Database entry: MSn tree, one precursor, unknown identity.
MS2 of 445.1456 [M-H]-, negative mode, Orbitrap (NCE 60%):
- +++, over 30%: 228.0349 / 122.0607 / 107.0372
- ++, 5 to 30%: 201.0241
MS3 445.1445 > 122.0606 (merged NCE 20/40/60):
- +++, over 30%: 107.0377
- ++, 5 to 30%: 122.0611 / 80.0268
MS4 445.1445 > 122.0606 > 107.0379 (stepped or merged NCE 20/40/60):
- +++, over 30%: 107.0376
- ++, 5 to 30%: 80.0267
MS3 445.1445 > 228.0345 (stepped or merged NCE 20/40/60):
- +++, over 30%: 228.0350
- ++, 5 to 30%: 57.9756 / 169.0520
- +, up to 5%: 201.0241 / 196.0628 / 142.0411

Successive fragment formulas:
C23H21N6O2S- -(C16H13N5OS)-> C7H8NO- -(CH3)-> C6H5NO-
C23H21N6O2S- -(C13H15NO2)-> C10H6N5S-
Q: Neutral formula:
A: C23H22N6O2S
Q: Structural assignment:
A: COc1cccc(NC(=O)C2CCN(c3nc4ccc(-c5cncnc5)nc4s3)CC2)c1
Q: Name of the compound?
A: N-(3-METHOXYPHENYL)-1-[5-(PYRIMIDIN-5-YL)-[1,3]THIAZOLO[5,4-B]PYRIDIN-2-YL]PIPERIDINE-4-CARBOXAMIDE
